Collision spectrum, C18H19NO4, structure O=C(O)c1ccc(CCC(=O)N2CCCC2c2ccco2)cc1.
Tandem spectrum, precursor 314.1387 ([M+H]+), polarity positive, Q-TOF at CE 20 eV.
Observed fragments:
- above 30% of base peak: 70.0655,121.0657,314.1390
- 5-30%: 93.0707,138.0921,194.0817,246.1129
- below 5%: 103.0547,149.0604
Ion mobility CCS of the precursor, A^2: 174.6
